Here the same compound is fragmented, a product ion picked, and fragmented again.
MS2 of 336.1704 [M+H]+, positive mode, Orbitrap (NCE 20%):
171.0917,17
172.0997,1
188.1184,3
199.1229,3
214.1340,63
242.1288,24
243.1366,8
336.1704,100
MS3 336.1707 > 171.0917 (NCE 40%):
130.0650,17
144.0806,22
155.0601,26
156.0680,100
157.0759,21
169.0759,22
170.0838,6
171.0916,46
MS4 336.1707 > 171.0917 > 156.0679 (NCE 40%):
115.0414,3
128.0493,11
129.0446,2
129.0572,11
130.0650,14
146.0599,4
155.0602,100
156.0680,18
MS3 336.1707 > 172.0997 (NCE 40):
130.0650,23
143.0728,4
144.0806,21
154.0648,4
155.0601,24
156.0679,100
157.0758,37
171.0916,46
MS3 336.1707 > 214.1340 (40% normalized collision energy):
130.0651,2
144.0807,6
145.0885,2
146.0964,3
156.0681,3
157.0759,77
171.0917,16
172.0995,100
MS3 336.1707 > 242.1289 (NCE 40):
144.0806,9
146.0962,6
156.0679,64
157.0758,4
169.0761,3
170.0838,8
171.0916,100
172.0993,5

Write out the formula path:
C20H22N3O2+ -(C9H11NO2)-> C11H11N2+ -(CH3)-> C10H8N2+
C20H22N3O2+ -(C9H10NO2)-> C11H12N2+
C20H22N3O2+ -(C7H6O2)-> C13H16N3+
C20H22N3O2+ -(C6H6O)-> C14H16N3O+
Molecular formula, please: C20H21N3O2. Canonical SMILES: C(=NNC(=O)C(C)Oc1ccccc1)c1c(C)n(C)c2ccccc12.
